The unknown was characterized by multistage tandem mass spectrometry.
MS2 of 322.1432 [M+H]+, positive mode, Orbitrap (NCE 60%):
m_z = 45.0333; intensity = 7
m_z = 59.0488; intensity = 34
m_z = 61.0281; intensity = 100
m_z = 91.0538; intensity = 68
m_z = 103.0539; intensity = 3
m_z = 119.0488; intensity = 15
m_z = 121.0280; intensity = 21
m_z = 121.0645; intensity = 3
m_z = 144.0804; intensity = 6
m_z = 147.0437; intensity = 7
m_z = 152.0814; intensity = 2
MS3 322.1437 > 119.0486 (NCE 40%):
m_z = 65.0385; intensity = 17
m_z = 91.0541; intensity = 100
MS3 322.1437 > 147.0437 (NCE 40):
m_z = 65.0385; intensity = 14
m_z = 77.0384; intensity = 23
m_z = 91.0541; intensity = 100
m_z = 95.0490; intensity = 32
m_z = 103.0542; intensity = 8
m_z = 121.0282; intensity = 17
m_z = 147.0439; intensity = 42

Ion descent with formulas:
C20H20NO3+ -(C12H13NO2)-> C8H7O+
C20H20NO3+ -(C11H13NO)-> C9H7O2+
1. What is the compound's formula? C20H19NO3
2. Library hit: 2-(2-methoxyethoxy)-N-(1-naphthyl)benzamide
3. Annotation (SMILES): COCCOc1ccccc1C(=O)Nc1cccc2ccccc12
